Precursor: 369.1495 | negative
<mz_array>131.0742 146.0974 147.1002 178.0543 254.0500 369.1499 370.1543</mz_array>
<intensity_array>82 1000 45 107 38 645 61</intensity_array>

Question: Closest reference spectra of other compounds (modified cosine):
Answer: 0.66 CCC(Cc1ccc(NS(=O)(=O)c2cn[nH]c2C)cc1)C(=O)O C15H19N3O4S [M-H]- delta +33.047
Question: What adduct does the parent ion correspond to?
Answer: [M-H]-
Question: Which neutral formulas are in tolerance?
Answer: C17H26N2O5S (+1.4 ppm), C14H25ClF2N4O3 (-4.2 ppm), C12H24F2N6O3S (-8.3 ppm); 84 CHNOPSFCl formulas within 10 ppm
Question: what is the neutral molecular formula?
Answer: C17H26N2O5S
Question: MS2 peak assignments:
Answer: 254.0500 C11H12NO4S-; 178.0543 C6H12NO3S-; 146.0974 C10H12N-; 131.0742 C9H9N-
Question: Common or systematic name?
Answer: 2-[(4-{[(4-methoxypiperidin-1-yl)sulfonyl]amino}phenyl)methyl]butanoic acid
Question: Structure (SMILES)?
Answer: C1CC(OC)CCN1S(=O)(=O)Nc1ccc(CC(CC)C(=O)O)cc1
Question: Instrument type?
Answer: Bruker timsTOF Pro 2
Question: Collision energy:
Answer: stepped 20/40/60 eV
Question: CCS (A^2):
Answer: 194.1
